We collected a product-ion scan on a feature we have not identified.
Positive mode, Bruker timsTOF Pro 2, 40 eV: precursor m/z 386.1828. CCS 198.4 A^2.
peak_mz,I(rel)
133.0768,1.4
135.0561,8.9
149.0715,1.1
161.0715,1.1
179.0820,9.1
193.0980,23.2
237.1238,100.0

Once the [M+H]+ adduct is accounted for, M = 386.1828 - 1.0073 = 385.1755 Da.
Candidates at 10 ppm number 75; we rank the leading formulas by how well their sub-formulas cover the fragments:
C19H23N5O4 +1.3 ppm, 100%
C16H24FN5O5 -1.6 ppm, 100%
C17H28N3O5P -2.9 ppm, 100%
C18H28ClN3O4 -3.4 ppm, 100%
C14H24ClN9O2 +3.6 ppm, 100%
Tie-break: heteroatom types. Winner C19H23N5O4 (+1.3 ppm, RDBE 11); runner-up C16H24FN5O5 needs more element kinds.
Main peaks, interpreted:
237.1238 C12H17N2O3+, loss of C7H7N3O
193.0980 C10H13N2O2+, loss of C9H11N3O2
179.0820 C9H11N2O2+, loss of C10H13N3O2
135.0561 C7H7N2O+, loss of C12H17N3O3
Possible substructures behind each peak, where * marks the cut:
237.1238 *C(=O)c1nn(CCOC)c2c1CC(C)OC2C
179.0820 *C(=O)c1nn(*)c2c1CC(C)OC2C
135.0561 *CC(=O)Nc1cnccc1*
Compound: COCCn1nc(C(=O)N2CC(=O)Nc3cnccc32)c2c1C(C)OC(C)C2; Formula: C19H23N5O4
